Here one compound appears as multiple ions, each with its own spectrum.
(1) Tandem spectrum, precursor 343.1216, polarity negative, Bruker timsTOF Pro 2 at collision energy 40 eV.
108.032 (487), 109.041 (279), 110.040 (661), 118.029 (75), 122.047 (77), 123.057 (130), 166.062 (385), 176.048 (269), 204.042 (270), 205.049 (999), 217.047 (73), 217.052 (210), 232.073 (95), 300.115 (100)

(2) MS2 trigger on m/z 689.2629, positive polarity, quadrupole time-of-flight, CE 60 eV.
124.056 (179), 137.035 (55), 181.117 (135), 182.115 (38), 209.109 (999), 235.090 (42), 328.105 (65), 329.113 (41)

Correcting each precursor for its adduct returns 344.1289 from 343.1216 as [M-H]-; 344.1278 from 689.2629 as [2M+H]+.
1. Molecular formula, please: C17H17FN4O3
2. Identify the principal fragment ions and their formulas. from the [2M+H]+ precursor, 209.109 C11H14FN2O+; 137.035 C6H5N2O2+; 124.056 C7H7FN+
3. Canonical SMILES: CN(C(=O)c1cc(C(N)=O)c[nH]1)C1CCN(c2ccccc2F)C1=O
